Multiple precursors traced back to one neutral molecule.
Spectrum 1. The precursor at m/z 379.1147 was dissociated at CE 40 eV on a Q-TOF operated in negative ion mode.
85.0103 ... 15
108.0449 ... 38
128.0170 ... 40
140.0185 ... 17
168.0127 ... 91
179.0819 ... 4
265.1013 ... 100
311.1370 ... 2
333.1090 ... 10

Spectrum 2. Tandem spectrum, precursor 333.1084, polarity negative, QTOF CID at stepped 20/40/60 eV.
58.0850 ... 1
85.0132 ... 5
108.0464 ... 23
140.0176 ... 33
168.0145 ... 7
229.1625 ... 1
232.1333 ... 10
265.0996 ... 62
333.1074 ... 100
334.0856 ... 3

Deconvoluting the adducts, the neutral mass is 334.1165 from 379.1147 as [M+HCOO]-, 334.1157 from 333.1084 as [M-H]-.
Formula: C14H20F2N2O3S
Fragments: from the [M+HCOO]- precursor, 333.1090 C14H19F2N2O3S-; 265.1013 C13H17N2O2S-; 168.0127 C7H6NO2S-
Smiles: Cc1sc(=O)n(CC(=O)NC2CCC(OC(F)F)CC2)c1C
